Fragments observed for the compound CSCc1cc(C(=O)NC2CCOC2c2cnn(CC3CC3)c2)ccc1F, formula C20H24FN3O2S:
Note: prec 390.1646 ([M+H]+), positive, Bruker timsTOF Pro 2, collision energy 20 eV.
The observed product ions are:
tall [30-100%]: m/z 183.0277,190.1345,268.0806,390.1653
medium [5-30%]: m/z 191.1181,288.1143,336.1184,372.1548
Collision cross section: 204.2
